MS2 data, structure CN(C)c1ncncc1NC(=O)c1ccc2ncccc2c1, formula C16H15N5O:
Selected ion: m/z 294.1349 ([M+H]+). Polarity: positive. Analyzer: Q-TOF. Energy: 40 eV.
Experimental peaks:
95.0241 (69), 95.0484 (52), 96.0559 (156, C4H6N3+), 109.0639 (537), 123.0671 (489, C5H7N4+), 125.0587 (52), 128.0501 (636, C9H6N+), 137.0827 (120, C6H9N4+), 138.0901 (128), 139.0986 (78, C6H11N4+), 140.0819 (131), 155.0606 (38, C10H7N2+), 156.0448 (999, C10H6NO+), 165.0776 (432, C7H9N4O+), 167.0605 (104), 194.0716 (42), 196.0878 (31), 222.0666 (243), 249.0771 (408, C14H9N4O+), 294.1348 (304, C16H16N5O+)
